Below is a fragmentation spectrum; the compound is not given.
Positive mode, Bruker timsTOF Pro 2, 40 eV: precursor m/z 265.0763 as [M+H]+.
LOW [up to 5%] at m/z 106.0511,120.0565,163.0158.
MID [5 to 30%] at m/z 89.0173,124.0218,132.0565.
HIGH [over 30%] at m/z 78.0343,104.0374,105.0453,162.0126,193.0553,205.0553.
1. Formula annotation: C11H12N4O2S
2. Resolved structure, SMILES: CN(CCC(=O)O)c1nnc(-c2ccccn2)s1
3. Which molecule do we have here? 3-{methyl[5-(pyridin-2-yl)-1,3,4-thiadiazol-2-yl]amino}propanoic acid
